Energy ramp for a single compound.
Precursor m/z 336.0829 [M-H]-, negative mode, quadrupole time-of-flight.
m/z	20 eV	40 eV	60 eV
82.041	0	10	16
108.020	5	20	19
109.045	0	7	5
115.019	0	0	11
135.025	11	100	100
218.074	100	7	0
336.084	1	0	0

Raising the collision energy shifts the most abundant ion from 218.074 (C11H9FN3O-) to 135.025 (C8H4FO-).
Q: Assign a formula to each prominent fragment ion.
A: 218.074 C11H9FN3O-; 135.025 C8H4FO-; 115.019 C8H3O-; 108.020 C4H2N3O-; 82.041 C3H4N3-
Q: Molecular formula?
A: C15H16FN3O3S
Q: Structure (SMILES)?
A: c1ccc(CC(=O)Nc2ccnn2C2CCS(=O)(=O)C2)cc1F
Q: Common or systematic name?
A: N-[1-(1,1-dioxo-1lambda6-thiolan-3-yl)-1H-pyrazol-5-yl]-2-(3-fluorophenyl)acetamide
